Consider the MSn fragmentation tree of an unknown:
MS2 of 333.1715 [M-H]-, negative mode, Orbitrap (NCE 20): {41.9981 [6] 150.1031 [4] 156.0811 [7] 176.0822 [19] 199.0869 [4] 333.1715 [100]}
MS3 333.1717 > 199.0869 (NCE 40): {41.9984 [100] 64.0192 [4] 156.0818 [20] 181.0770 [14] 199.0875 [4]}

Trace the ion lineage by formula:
C20H21N4O- -(C8H10N2)-> C12H11N2O-
FORMULA: C20H22N4O
SMILES: C(c1ccccc1)c1ccc(C(=O)N2CCCCC2c2ncc[nH]2)[nH]1
